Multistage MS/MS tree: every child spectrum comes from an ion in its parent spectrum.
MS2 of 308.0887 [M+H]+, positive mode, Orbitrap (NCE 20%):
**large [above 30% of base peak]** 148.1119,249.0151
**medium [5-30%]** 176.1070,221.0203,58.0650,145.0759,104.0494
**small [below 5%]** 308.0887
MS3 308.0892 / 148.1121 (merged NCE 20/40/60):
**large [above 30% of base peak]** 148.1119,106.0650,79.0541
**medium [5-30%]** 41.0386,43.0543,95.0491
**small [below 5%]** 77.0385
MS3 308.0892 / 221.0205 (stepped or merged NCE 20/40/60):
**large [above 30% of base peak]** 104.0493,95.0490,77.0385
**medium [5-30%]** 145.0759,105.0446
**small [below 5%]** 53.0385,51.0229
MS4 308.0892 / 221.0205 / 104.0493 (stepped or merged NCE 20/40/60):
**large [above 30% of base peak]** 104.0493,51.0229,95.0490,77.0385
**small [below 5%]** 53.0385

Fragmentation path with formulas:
C14H18N3OS2+, minus C4H4N2OS2 gives C10H14N+
C14H18N3OS2+, minus C4H9NO gives C10H9N2S2+, minus C3H3NS2 gives C7H6N+
Question: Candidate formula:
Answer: C14H17N3OS2
Question: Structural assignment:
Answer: Cc1nnc(SC(C(=O)NC(C)C)c2ccccc2)s1
